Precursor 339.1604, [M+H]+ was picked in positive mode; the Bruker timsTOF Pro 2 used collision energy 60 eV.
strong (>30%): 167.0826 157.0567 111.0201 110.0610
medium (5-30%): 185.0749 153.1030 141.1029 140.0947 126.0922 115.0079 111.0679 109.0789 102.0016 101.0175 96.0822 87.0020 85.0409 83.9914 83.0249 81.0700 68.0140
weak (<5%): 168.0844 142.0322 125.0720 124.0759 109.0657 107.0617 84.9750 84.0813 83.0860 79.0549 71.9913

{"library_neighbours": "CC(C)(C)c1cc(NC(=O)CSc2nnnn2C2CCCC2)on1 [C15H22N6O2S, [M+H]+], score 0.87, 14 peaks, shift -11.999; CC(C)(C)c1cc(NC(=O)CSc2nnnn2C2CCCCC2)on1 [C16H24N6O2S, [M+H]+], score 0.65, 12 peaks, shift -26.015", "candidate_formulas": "C12H16F2N10 (+1.1 ppm), C14H22N6O2S (+1.9 ppm), C16H23ClN4O2 (+6.4 ppm); 52 CHNOPSFCl formulas within 10 ppm", "formula": "C14H22N6O2S", "fragments": "167.0826 C8H11N2O2+, 111.0201 C4H3N2O2+, 110.0610 C6H8NO+", "smiles": "CC(C)Cn1nnnc1SCC(=O)Nc1cc(C(C)(C)C)no1"}
